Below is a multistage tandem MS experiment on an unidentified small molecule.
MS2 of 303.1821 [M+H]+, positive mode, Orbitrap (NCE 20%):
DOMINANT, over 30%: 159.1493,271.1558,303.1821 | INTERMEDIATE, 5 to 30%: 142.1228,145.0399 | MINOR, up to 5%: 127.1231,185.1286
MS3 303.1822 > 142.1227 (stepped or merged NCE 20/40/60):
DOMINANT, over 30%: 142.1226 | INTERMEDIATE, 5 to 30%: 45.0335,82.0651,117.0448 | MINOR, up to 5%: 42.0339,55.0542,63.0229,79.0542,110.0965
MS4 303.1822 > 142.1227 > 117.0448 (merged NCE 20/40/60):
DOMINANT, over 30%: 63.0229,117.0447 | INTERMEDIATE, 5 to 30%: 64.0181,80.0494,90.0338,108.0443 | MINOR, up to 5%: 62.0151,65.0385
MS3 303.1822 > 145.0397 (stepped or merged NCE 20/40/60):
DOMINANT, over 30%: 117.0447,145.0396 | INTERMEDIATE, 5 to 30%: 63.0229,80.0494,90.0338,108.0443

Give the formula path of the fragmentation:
C16H23N4O2+ -(C8H7N3O)-> C8H16NO+
C16H23N4O2+ -(C8H18N2O)-> C8H5N2O+
Q: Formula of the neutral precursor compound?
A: C16H22N4O2
Q: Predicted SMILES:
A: COCC1(CNC(=O)c2c[nH]c3ncccc23)CCNCC1
